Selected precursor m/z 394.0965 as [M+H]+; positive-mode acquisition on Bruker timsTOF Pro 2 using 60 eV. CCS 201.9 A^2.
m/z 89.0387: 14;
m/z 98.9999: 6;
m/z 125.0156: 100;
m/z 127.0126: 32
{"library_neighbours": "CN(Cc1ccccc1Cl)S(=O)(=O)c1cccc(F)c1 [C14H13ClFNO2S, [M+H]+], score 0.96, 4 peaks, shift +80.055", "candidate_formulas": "C16H13F2N5O5 (+1.9 ppm), C21H16ClN3O3 (+3.1 ppm), C10H24ClN5O5S2 (-3.9 ppm), C14H10F3N9O2 (-4.4 ppm), C9H18F3N7O3S2 (+7.0 ppm); 168 CHNOPSFCl formulas within 10 ppm", "formula": "C21H16ClN3O3", "diagnostic_ions": "125.0156 = chlorobenzyl", "smiles": "Cc1ccc2oc(C(=O)Nc3ccnn3Cc3ccc(Cl)cc3)cc(=O)c2c1"}
